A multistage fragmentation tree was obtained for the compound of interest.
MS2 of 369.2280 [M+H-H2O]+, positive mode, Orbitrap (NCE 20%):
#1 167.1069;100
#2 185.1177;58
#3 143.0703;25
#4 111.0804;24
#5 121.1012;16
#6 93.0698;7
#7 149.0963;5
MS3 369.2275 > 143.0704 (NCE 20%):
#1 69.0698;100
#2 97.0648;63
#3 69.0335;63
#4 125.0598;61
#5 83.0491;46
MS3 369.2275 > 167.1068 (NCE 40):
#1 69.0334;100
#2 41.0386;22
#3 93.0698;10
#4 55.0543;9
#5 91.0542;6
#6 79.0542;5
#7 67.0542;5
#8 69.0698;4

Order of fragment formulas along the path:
C20H33O6+ -(C13H22O3)-> C7H11O3+
C20H33O6+ -(C10H18O4)-> C10H15O2+
Question: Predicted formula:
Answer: C20H34O7
Question: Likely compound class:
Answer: Dicarboxylic acids and derivatives
Question: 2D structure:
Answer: CC(O)CC1CCC(C(C)C(=O)OC(C)CC2CCC(C(C)C(=O)O)O2)O1
Question: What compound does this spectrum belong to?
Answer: 2-[5-[2-[2-[5-(2-hydroxypropyl)oxolan-2-yl]propanoyloxy]propyl]oxolan-2-yl]propanoic acid
